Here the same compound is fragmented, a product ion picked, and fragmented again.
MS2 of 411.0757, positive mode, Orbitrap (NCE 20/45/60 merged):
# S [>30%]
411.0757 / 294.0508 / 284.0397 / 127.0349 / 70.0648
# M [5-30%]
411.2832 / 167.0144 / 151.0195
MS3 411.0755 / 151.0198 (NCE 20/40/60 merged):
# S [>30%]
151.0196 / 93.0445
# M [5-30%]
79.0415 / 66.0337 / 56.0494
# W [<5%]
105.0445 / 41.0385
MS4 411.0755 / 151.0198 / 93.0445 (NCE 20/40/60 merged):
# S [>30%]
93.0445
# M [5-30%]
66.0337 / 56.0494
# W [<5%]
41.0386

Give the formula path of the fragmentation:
C17H17F2N4O2S2+, minus C11H12F2NO2S gives C6H5N3S+
adduct: [M+H]+
formula: C17H16F2N4O2S2
name: 1-[(3-{[(3,5-DIFLUOROPHENYL)METHYL]SULFANYL}-[1,2,4]TRIAZOLO[4,3-A]PYRIDIN-8-YL)SULFONYL]PYRROLIDINE
smiles: O=S(=O)(c1cccn2c(SCc3cc(F)cc(F)c3)nnc12)N1CCCC1
